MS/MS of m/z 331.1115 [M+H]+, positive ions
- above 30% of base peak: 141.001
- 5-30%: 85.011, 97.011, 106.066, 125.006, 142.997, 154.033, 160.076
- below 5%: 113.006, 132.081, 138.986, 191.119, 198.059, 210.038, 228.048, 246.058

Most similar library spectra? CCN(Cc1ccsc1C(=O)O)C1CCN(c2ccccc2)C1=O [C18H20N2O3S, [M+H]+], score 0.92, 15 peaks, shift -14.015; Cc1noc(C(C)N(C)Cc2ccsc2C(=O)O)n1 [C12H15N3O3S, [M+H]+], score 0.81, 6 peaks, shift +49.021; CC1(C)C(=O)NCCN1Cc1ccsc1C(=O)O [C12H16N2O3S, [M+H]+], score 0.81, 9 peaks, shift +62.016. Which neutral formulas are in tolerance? C9H20ClFN6O2S (+0.4 ppm), C17H18N2O3S (+1.2 ppm), C11H21Cl2FN4O2 (+5.0 ppm), C11H23ClN2O5S (+7.9 ppm); 74 CHNOPSFCl formulas within 10 ppm. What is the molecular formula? C17H18N2O3S. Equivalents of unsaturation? 10. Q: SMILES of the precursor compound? CN(Cc1ccsc1C(=O)O)C1CCN(c2ccccc2)C1=O. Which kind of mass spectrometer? Bruker timsTOF Pro 2. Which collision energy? 40 eV. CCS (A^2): 175.8.
